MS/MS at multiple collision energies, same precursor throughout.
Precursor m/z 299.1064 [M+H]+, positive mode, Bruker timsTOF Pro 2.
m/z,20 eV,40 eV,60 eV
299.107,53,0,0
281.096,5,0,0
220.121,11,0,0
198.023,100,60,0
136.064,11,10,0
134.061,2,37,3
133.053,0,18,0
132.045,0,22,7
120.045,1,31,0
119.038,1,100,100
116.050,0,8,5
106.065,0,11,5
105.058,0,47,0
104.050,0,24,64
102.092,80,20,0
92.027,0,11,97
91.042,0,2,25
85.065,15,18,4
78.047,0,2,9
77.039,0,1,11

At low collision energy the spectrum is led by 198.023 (C8H8NO3S+); at high energy, 119.038 (C7H5NO+) takes over.
Fragments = 220.121 C12H16N2O2+; 198.023 C8H8NO3S+; 136.064 C7H8N2O+; 134.061 C8H8NO+; 133.053 C8H7NO+; 132.045 C8H6NO+; 119.038 C7H5NO+; 105.058 C7H7N+
Formula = C13H18N2O4S
Smiles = CS(=O)(=O)Nc1ccccc1C(=O)NCC1CCCO1
